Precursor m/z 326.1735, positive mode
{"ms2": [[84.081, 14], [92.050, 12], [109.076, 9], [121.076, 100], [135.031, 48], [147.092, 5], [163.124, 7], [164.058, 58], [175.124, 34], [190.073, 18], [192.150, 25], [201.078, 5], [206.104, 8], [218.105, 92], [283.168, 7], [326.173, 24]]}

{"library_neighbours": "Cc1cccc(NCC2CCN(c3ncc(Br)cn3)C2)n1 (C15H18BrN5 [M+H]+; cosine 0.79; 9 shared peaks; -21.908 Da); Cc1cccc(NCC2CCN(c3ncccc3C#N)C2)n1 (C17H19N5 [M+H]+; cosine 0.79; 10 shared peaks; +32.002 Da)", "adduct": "[M+H]+", "neutral_mass": "325.1651", "formula": "C16H19N7O", "fragments": "218.105 C10H12N5O+; 175.124 C11H15N2+; 164.058 C6H6N5O+; 135.031 C5H3N4O+; 121.076 C7H9N2+", "smiles": "Cc1cccc(NCC2CCN(c3nc(=O)c4cn[nH]c4[nH]3)C2)n1", "instrument": "Bruker timsTOF Pro 2", "collision_energy": "40 eV", "ccs": "173.7"}
